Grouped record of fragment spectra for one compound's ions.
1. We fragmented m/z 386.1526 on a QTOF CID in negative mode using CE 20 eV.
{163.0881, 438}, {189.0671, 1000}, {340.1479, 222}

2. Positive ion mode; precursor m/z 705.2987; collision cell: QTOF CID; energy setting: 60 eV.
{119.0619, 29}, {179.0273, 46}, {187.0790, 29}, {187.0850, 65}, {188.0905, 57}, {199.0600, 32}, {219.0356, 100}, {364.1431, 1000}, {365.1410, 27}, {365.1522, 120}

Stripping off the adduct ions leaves 341.1544 from 386.1526 as [M+HCOO]-, 341.1547 from 705.2987 as [2M+Na]+.
Question: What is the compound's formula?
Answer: C19H20FN3O2
Question: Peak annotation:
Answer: from the [M+HCOO]- precursor, 340.1479 C19H19FN3O2-; 189.0671 C10H9N2O2-; 163.0881 C9H11N2O-
Question: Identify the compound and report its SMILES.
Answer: C1(NC(=O)NCC(=O)NCc2ccccc2)CC1c1cccc(F)c1
